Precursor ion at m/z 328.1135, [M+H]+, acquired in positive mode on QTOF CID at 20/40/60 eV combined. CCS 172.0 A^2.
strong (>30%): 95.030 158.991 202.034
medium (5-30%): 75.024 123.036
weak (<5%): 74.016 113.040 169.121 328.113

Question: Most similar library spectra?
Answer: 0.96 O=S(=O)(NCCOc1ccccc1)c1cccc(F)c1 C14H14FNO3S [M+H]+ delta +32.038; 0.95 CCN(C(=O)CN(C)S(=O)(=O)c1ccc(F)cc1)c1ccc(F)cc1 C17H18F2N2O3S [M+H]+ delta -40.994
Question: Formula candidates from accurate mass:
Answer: C8H17F4N3O6 (+2.7 ppm), C14H18FN3O3S (+2.9 ppm), C11H22NO8P (-6.4 ppm); 57 CHNOPSFCl formulas within 10 ppm
Question: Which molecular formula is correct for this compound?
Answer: C14H18FN3O3S
Question: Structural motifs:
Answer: sulfonamide, benzene ring, aryl fluoride
Question: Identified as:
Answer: N-[(5-tert-butyl-1,2,4-oxadiazol-3-yl)methyl]-4-fluoro-N-methylbenzene-1-sulfonamide
Question: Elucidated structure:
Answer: Fc1ccc(S(=O)(=O)N(C)Cc2noc(C(C)(C)C)n2)cc1
